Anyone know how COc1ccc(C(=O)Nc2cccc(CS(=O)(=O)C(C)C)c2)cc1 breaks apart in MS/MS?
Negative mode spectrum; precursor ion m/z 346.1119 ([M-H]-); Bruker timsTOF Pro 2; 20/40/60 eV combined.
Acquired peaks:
(132.0455 2%) (C8H6NO-); (195.0688 6%); (196.0764 6%) (C13H10NO-); (222.0573 3%) (C14H8NO2-); (223.0645 26%) (C14H9NO2-); (224.0718 30%) (C14H10NO2-); (239.0958 62%) (C15H13NO2-); (346.1128 100%) (C18H20NO4S-)
